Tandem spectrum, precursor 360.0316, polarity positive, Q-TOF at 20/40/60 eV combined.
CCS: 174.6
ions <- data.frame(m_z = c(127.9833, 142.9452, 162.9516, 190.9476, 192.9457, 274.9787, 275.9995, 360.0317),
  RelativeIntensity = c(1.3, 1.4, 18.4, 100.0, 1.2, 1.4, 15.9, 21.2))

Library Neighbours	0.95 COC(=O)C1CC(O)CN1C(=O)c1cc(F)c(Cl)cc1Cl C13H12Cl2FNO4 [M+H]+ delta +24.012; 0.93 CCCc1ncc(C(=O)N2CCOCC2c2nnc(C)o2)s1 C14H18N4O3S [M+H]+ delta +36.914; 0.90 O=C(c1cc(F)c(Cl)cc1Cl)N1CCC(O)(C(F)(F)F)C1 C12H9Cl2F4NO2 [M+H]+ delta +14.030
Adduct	[M+H]+
Neutral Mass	359.0240
Candidate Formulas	C14H10N5O3PS (+0.4 ppm), C14H12Cl2FN3O3 (+1.0 ppm), C13H3F2N7O4 (+8.0 ppm), C17H8ClF2N3O2 (-8.3 ppm), C10H7F6N5OS (-9.0 ppm); 142 CHNOPSFCl formulas within 10 ppm
Formula	C14H12Cl2FN3O3
Smiles	c1(C)nnc(C2CC(O)CN2C(=O)c2cc(F)c(Cl)cc2Cl)o1
Name	(3R,5R)-1-(2,4-dichloro-5-fluorobenzoyl)-5-(5-methyl-1,3,4-oxadiazol-2-yl)pyrrolidin-3-ol
